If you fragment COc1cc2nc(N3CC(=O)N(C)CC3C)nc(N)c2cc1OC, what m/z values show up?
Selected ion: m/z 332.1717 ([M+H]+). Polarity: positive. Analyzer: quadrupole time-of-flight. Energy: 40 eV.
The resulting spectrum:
204.0769 : 5 "C10H10N3O2+", 205.0742 : 4, 217.0729 : 4 "C10H9N4O2+", 218.0811 : 6, 220.0970 : 4, 233.1039 : 100 "C11H13N4O2+", 245.1041 : 15 "C12H13N4O2+", 246.1114 : 10, 247.1199 : 47 "C12H15N4O2+", 259.1200 : 8 "C13H15N4O2+", 261.0992 : 20 "C12H13N4O3+", 261.1355 : 43 "C13H17N4O2+"
Ion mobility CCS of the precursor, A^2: 183.4
